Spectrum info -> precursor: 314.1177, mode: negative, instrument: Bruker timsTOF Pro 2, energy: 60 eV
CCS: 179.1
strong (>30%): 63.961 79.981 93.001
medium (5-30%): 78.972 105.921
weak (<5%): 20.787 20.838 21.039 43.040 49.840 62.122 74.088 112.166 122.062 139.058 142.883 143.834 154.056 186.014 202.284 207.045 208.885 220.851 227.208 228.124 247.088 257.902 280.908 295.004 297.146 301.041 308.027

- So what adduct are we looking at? [M-H]-
- Exact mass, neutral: 315.1253
- Formulas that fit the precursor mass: C13H21N3O4S (-1.0 ppm), C10H19F2N3O6 (+2.5 ppm), C15H22ClNO4 (+3.9 ppm), C9H14F5N7 (+6.0 ppm), C18H18FNO3 (-6.6 ppm); 46 CHNOPSFCl formulas within 10 ppm
- What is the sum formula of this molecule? C13H21N3O4S
- Fragment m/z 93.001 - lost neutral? C11H15N3O2
- Give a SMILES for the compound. C1(S(=O)(=O)NCC2CCCOC2c2ccnn2C)COC1
- Library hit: N-{[(2R,3S)-2-(1-methyl-1H-pyrazol-5-yl)oxan-3-yl]methyl}oxetane-3-sulfonamide
